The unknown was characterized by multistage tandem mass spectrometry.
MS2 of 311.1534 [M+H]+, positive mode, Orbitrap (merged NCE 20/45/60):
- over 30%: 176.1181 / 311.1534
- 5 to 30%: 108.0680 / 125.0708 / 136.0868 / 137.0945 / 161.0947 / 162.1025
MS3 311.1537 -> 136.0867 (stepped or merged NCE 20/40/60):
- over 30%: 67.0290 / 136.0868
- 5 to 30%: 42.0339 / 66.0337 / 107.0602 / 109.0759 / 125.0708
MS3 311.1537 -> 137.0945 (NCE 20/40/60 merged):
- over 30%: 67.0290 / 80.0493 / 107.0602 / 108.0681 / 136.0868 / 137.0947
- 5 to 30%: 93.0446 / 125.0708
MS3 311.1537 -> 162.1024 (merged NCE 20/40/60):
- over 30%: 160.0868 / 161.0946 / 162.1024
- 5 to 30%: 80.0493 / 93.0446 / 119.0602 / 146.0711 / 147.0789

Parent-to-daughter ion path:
C14H23N4O2S+ -(C7H13NO2S)-> C7H10N3+
C14H23N4O2S+ -(C7H12NO2S)-> C7H11N3+
C14H23N4O2S+ -(C5H11NO2S)-> C9H12N3+
Formula: C14H22N4O2S
Smiles: Cc1cc(C)nc(N2CCC(N(C)S(=O)(=O)C3CC3)C2)n1
